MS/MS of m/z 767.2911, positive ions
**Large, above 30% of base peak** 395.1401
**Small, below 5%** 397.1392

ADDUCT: [2M+Na]+
NEUTRAL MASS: 372.1508
FORMULA: C20H24N2O3S
FRAGMENTS: 395.1401 C20H24N2NaO3S+
INSTRUMENT: Bruker timsTOF Pro 2
COLLISION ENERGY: 40 eV
CCS: 287.5
